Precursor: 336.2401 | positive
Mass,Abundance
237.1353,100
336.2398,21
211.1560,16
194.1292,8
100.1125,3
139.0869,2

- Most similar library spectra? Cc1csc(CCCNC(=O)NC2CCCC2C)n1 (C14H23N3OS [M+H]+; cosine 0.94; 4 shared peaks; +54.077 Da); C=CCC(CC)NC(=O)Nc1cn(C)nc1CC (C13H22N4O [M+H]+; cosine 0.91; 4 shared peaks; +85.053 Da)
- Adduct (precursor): [M+H]+
- Which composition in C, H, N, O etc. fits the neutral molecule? C17H29N5O2
- Give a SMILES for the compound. N#CCCNC(=O)CN1CCC(NC(=O)NC2CCCCC2)CC1
- Which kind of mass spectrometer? Bruker timsTOF Pro 2
- Energy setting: 20 eV
- CCS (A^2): 187.9
